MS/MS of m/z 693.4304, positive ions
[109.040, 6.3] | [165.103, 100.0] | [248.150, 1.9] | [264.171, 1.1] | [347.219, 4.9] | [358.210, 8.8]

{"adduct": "[2M+H]+", "formula": "C17H26N6O2", "fragments": "347.219 C17H27N6O2+; 165.103 C9H13N2O+; 109.040 C5H5N2O+", "smiles": "n1ncn(C)c1C1CC(OC)CN1C(=O)c1cnn(CC(C)C)c1C", "instrument": "Bruker timsTOF Pro 2", "collision_energy": "60 eV", "ccs": "259.9"}
